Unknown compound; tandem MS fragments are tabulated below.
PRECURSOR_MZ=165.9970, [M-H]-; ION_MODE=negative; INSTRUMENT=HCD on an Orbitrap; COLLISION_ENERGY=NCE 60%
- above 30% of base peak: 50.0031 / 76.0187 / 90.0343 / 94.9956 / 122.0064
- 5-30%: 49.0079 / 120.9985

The [M-H]- assignment implies a neutral mass of 165.9970 + 1.0073 = 167.0043 Da.
Result: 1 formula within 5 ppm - C7H5NO2S, +1.1 ppm, RDBE 6.
Assigned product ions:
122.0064 C6H4NS-, loss of carbon dioxide (CO2)
120.9985 C6H3NS-, loss of CHO2
94.9956 C5H3S-, loss of C2HNO2
Formula C7H5NO2S - structure N#CCc1ccsc1C(=O)O.
